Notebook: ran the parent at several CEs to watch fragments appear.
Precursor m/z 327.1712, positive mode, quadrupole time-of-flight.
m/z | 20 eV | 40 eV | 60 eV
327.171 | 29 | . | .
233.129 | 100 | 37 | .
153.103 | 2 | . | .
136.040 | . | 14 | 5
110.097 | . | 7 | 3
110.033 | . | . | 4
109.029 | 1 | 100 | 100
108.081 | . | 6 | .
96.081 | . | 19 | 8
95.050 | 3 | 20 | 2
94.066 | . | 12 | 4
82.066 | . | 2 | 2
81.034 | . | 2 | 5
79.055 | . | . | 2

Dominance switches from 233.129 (C13H17N2O2+) to 109.029 (C6H5O2+) across the collision energy range.
adduct: [M+H]+
fragments: 233.129 C13H17N2O2+; 136.040 C7H6NO2+; 109.029 C6H5O2+; 96.081 C6H10N+; 95.050 C6H7O+; 94.066 C6H8N+
formula: C19H22N2O3
smiles: C1CNCC12CCN(C(=O)c1occc1COc1ccccc1)C2
